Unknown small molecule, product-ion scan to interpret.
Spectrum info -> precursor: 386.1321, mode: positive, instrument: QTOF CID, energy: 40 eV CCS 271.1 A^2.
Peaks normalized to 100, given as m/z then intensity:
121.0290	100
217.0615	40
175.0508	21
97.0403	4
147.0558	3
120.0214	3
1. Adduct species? [M+H]+
2. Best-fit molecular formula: C20H17F2N3O3
3. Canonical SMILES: Cc1nc(COc2ccccc2C(=O)N2CCCc3c(F)ccc(F)c32)no1
4. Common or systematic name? 5,8-difluoro-1-{2-[(5-methyl-1,2,4-oxadiazol-3-yl)methoxy]benzoyl}-1,2,3,4-tetrahydroquinoline
